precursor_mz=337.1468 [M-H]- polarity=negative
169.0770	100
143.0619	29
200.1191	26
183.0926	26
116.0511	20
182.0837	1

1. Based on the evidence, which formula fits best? C19H19FN4O
2. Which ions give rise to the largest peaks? 200.1191 C12H14N3-; 169.0770 C11H9N2-; 143.0619 C9H7N2-
3. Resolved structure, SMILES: CCC(NC(=O)Nc1ccc(F)cc1)c1nc(-c2ccccc2)c[nH]1
4. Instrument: Bruker timsTOF Pro 2
5. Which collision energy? 60 eV
6. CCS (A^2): 183.2
